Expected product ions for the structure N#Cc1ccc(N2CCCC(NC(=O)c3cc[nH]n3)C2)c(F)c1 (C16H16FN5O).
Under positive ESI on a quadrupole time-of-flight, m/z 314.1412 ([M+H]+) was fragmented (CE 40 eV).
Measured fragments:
30-100%	147.0357 203.0983
5-30%	95.0241 149.0512 161.0513 175.0671 178.0976
0-5%	84.0809 94.0401 173.0511 174.0587 188.0747 201.0826
CCS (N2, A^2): 174.1
